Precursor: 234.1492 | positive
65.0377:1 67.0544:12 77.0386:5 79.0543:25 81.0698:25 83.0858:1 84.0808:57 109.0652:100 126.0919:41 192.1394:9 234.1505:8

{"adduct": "[M+H-CH3OH]+", "formula": "C15H23NO3", "fragments": "192.1394 C12H18NO+; 126.0919 C7H12NO+; 109.0652 C7H9O+; 84.0808 C5H10N+; 81.0698 C6H9+; 79.0543 C6H7+; 77.0386 C6H5+; 67.0544 C5H7+", "smiles": "COC(=O)CC1(NC(=O)CC2C=CCC2)CCCC1", "instrument": "Bruker timsTOF Pro 2", "collision_energy": "stepped 20/40/60 eV", "ccs": "150.2"}
